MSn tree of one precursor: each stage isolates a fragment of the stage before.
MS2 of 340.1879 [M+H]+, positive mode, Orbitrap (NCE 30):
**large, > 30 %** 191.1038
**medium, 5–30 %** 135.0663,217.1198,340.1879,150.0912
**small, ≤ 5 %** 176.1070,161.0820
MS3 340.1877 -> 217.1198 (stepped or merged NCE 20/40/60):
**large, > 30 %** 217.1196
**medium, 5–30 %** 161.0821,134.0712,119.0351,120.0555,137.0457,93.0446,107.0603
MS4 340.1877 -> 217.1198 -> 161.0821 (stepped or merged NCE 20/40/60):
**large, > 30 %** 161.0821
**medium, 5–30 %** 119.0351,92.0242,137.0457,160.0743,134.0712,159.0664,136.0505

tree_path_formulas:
C17H22N7O+ -(C7H9NO)-> C10H13N6+ -(C2H4N2)-> C8H9N4+
Candidate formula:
C17H21N7O
Give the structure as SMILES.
CCn1nnc2c(N3CCN(c4ccccc4OC)CC3)ncnc21
